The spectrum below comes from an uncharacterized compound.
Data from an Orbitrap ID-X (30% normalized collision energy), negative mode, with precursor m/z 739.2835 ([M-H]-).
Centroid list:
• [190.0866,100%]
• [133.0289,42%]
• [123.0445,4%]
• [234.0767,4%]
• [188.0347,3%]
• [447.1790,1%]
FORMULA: C37H48N4O8S2
GROUPS: carboxylic acid, amide, phenol, aniline nitrogen, sulfonamide, thioether, benzene ring
NAME: Odevixibat
SMILES: CCCCC1(CCCC)CN(c2ccccc2)c2cc(SC)c(OCC(=O)NC(C(=O)NC(CC)C(=O)O)c3ccc(O)cc3)cc2S(=O)(=O)N1
